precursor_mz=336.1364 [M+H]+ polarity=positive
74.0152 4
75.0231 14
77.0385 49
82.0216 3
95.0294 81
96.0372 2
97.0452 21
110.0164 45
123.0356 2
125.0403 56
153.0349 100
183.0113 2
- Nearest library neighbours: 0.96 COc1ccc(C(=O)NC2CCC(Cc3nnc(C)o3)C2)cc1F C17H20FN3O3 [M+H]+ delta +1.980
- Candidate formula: C16H18FN3O4
- What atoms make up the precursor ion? C16H19FN3O4+
- Major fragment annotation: 153.0349 C8H6FO2+, 125.0403 C7H6FO+, 97.0452 C6H6F+, 95.0294 C6H4F+, 77.0385 C6H5+, 75.0231 C6H3+
- Any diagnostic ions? 77.0385 = phenyl
- Degree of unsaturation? 9
- functional_groups: amide; methoxy; benzene ring; aryl fluoride
- Annotation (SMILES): Fc1cc(C(=O)NCc2nnc(C3CCCOC3)o2)ccc1OC
- MS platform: Bruker timsTOF Pro 2
- Collision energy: 60 eV
- CCS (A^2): 183.8
